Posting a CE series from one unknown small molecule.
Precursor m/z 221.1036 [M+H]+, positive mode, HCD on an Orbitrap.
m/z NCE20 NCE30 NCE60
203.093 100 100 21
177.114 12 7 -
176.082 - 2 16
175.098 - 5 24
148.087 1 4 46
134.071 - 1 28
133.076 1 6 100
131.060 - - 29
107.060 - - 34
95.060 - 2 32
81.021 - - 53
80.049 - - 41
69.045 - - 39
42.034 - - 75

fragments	203.093 C10H11N4O+, 177.114 C9H13N4+, 175.098 C9H11N4+, 107.060 C6H7N2+, 95.060 C5H7N2+, 80.049 C5H6N+, 69.045 C3H5N2+
formula	C10H12N4O2
smiles	Cc1cnn(-c2c(C(=O)O)c(C)nn2C)c1
